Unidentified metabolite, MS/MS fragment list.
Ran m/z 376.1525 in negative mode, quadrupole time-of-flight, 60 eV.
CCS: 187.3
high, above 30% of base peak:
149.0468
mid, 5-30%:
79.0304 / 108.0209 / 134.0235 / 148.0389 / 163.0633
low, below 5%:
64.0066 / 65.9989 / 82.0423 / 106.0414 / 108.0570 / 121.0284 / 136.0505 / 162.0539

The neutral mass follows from [M-H]- as 376.1525 + 1.0073 = 377.1598 Da.
Taking C19H19N7O2 from the 87 candidates at 10 ppm (-0.7 ppm error, RDBE 14).
Sub-formulas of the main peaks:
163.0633 C7H7N4O-, loss of C12H11N3O
149.0468 C6H5N4O-, loss of C13H13N3O
108.0570 C5H6N3-, loss of C14H12N4O2
108.0209 C4H2N3O-, loss of C15H16N4O
106.0414 C5H4N3-, loss of C14H14N4O2
79.0304 C4H3N2-, loss of C15H15N5O2
Everything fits 2-{1-methyl-4-oxo-1H,4H,5H-pyrazolo[3,4-d]pyrimidin-5-yl}-N-[1-(2-phenylethyl)-1H-pyrazol-5-yl]acetamide, C19H19N7O2, SMILES Cn1ncc2c(=O)n(CC(=O)Nc3ccnn3CCc3ccccc3)cnc21.
